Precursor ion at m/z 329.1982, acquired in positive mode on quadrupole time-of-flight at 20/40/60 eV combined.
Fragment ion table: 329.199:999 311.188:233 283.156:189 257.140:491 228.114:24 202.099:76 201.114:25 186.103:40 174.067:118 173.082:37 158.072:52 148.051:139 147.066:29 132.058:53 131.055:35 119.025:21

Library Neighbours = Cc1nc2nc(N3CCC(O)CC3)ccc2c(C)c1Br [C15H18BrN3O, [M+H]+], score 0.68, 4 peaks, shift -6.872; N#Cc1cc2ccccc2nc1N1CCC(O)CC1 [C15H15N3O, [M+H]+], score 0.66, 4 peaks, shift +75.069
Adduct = [M+H]+
Formula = C18H24N4O2
Precursor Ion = C18H25N4O2+
Fragments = 311.188 C18H23N4O+, 283.156 C16H19N4O+, 257.140 C14H17N4O+
Smiles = OC1CCN(c2ccc(-c3noc(CC4CCCC4)n3)cn2)CC1
